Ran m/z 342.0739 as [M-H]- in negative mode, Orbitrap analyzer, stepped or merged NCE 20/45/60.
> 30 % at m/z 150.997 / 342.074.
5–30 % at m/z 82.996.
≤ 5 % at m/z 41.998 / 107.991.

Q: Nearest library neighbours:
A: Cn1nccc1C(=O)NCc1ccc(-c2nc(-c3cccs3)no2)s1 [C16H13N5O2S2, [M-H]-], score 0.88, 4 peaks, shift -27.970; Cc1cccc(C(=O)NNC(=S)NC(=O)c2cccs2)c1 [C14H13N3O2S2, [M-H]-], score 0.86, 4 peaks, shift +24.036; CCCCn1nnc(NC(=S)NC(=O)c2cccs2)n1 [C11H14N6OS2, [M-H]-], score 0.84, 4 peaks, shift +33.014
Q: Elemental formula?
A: C17H17N3OS2
Q: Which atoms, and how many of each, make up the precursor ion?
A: C17H16N3OS2-
Q: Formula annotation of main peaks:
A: 82.996 C4H3S-
Q: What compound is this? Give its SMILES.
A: CC(C)(C)c1ccc(-c2nnc(NC(=O)c3cccs3)s2)cc1
